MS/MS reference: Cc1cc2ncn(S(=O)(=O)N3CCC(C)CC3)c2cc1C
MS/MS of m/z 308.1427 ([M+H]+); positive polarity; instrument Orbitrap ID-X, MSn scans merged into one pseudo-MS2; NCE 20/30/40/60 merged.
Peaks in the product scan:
mz=42.0337 int=121 / mz=56.0493 int=253 / mz=69.0695 int=85 / mz=98.0962 int=398 / mz=131.0602 int=92 / mz=147.0915 int=105 / mz=244.1807 int=187 / mz=308.1426 int=1000
